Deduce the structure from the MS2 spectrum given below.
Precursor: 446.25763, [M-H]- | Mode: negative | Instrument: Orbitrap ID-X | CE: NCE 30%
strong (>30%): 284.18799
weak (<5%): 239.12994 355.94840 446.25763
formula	C26H33N5O2
smiles	CCOc1ccc(CC(=O)N2CCC3(CC2)Nc2cccnc2N=C3NC2CCCC2)cc1
name	1-[3'-(CYCLOPENTYLAMINO)-1'H-SPIRO[PIPERIDINE-4,2'-PYRIDO[2,3-B]PYRAZIN]-1-YL]-2-(4-ETHOXYPHENYL)ETHAN-1-ONE
